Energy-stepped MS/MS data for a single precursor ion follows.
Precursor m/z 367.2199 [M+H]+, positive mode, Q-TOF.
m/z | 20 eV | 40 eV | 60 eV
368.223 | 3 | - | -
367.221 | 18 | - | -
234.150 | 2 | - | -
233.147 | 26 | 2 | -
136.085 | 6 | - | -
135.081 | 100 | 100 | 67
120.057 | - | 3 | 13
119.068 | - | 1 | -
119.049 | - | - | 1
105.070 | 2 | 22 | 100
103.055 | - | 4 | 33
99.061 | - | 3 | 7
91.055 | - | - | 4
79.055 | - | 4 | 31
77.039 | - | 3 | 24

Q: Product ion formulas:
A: 233.147 C11H19F2N2O+, 120.057 C8H8O+, 105.070 C8H9+
Q: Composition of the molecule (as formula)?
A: C20H28F2N2O2
Q: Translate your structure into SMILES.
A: COc1ccccc1C(C)N1CCN(C(=O)C2(C(F)F)CCCC2)CC1
Q: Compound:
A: 1-[1-(difluoromethyl)cyclopentanecarbonyl]-4-[1-(2-methoxyphenyl)ethyl]piperazine
